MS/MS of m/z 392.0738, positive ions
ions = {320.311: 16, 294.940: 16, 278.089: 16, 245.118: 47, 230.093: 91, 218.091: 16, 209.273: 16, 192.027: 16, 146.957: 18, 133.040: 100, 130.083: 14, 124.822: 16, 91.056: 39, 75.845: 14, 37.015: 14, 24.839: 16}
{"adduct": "[M+H]+", "candidate_formulas": "C17H17N3O4S2 (+1.2 ppm), C20H16F3NS2 (-2.8 ppm), C12H21Cl2FN3O4P (+8.8 ppm); 184 CHNOPSFCl formulas within 10 ppm", "formula": "C17H17N3O4S2", "smiles": "COc1ccc(-c2noc(C3CCCN3S(=O)(=O)c3cccs3)n2)cc1", "instrument": "Bruker timsTOF Pro 2", "collision_energy": "40 eV", "ccs": "268.8"}
